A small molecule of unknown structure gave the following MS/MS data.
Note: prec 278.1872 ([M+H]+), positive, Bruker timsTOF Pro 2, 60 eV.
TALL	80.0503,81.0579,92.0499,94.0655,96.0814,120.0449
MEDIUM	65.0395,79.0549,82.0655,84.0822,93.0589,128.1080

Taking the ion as [M+H]+, the neutral mass is 278.1872 - 1.0073 = 277.1799 Da.
A 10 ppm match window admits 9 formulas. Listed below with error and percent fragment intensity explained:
C8H23N9S +0.8 ppm, 57%
C12H24FN3O3 -0.9 ppm, 34%
C15H23N3O2 +3.2 ppm, 100%
C8H20FN9O +8.8 ppm, 57%
C10H21F2N7 -9.8 ppm, 77%
C15H23N3O2 was retained as the molecular formula: +3.2 ppm, RDBE 6, best fragment agreement.
Annotated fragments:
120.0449 C7H6NO+, loss of C8H18N2O
96.0814 C6H10N+, loss of C9H14N2O2
94.0655 C6H8N+, loss of C9H16N2O2
93.0589 C6H7N+, loss of C9H17N2O2
92.0499 C6H6N+, loss of C9H18N2O2
84.0822 C5H10N+, loss of C10H14N2O2
82.0655 C5H8N+, loss of C10H16N2O2
81.0579 C5H7N+, loss of C10H17N2O2
80.0503 C5H6N+, loss of C10H18N2O2
Bond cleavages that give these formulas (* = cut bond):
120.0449 *C(=O)Cc1cccnc1
96.0814 *CC1CC(*)CN1C
94.0655 *Cc1cccnc1
93.0589 *Cc1cccnc1
Confirmed: COC1CC(CN(C)C(=O)Cc2cccnc2)N(C)C1 (C15H23N3O2).
